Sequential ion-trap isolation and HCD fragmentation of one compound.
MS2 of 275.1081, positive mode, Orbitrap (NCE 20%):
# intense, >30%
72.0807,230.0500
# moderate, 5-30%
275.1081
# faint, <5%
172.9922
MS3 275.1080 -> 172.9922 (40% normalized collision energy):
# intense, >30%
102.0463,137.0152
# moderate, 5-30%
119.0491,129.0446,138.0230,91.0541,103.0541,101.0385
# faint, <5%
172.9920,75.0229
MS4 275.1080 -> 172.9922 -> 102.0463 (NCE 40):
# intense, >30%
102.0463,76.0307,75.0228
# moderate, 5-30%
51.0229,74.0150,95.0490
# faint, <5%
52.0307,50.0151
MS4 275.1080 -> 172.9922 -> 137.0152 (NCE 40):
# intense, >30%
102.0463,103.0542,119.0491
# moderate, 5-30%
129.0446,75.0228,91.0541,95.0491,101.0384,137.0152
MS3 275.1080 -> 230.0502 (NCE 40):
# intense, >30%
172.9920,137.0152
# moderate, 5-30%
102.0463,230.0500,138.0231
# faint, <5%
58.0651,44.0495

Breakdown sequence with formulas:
C13H21Cl2N2+ -(C5H14N2)-> C8H7Cl2+ -(Cl2H)-> C8H6+
C13H21Cl2N2+ -(C5H14N2)-> C8H7Cl2+ -(ClH)-> C8H6Cl+
C13H21Cl2N2+ -(C2H7N)-> C11H14Cl2N+
Q: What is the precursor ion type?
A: [M+H]+
Q: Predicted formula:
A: C13H20Cl2N2
Q: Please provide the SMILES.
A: CN(C)CCN(C)CCc1ccc(Cl)c(Cl)c1
